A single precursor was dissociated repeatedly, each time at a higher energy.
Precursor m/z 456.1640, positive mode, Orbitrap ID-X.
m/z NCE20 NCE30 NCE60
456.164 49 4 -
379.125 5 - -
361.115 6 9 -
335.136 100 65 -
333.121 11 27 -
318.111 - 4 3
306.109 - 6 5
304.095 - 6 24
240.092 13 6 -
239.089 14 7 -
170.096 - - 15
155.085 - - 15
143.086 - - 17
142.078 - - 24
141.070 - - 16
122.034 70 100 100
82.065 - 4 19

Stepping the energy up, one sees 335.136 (C18H18F3N2O+) lose its lead to 122.034 (C5H4N3O+).
ADDUCT	[M+H]+
FRAGMENTS	335.136 C18H18F3N2O+, 333.121 C18H16F3N2O+, 304.095 C17H13F3NO+, 170.096 C12H12N+, 155.085 C12H11+, 143.086 C11H11+, 141.070 C11H9+, 122.034 C5H4N3O+
FORMULA	C23H20F3N5O2
CLASS	Organic oxygen compounds > Organooxygen compounds > Ethers
SMILES	O=C(Nc1cccnn1)N1CCC(=Cc2cccc(Oc3ccc(C(F)(F)F)cn3)c2)CC1
